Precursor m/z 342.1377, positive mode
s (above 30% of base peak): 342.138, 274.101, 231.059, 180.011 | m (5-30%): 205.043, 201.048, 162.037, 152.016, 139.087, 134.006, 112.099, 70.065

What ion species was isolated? [M+H]+. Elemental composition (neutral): C17H19N5OS. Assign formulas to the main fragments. 274.101 C14H16N3OS+, 231.059 C12H11N2OS+, 205.043 C10H9N2OS+, 201.048 C11H9N2S+, 139.087 C7H11N2O+, 134.006 C7H4NS+, 112.099 C6H12N2+, 70.065 C4H8N+. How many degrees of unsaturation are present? 11. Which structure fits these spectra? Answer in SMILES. O=C(c1nc2ccccc2s1)N1CCN(CCn2cccn2)CC1. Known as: (4-(2-(1H-pyrazol-1-yl)ethyl)piperazin-1-yl)(benzo)d(thiazol-2-yl)methanone. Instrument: Orbitrap ID-X. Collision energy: merged NCE 20/30/60.
